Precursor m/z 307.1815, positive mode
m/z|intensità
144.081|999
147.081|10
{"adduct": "[M+H]+", "formula": "C20H22N2O", "fragments": "144.081 C10H10N+", "smiles": "Cc1cc2cc(CNC(=O)CCCc3ccccc3)ccc2[nH]1", "name": "N-[(2-methyl-1H-indol-5-yl)methyl]-4-phenylbutanamide", "instrument": "Orbitrap ID-X", "collision_energy": "20% (normalized)"}
